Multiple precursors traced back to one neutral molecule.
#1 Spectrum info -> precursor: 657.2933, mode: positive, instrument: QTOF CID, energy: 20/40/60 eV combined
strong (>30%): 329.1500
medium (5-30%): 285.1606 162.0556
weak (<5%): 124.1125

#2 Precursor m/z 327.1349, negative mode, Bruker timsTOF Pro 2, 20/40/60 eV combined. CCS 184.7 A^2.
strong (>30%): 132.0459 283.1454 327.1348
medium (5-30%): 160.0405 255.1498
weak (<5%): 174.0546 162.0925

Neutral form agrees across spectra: 328.1430 from 657.2933 as [2M+H]+, 328.1422 from 327.1349 as [M-H]-.
1. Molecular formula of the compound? C18H20N2O4
2. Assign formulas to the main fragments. from the [2M+H]+ precursor, 329.1500 C18H21N2O4+, 285.1606 C17H21N2O2+, 162.0556 C9H8NO2+, 124.1125 C8H14N+
3. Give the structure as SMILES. Cc1ccc2oc(C(=O)N3C(C(=O)O)CC4CCCCC43)cc2n1
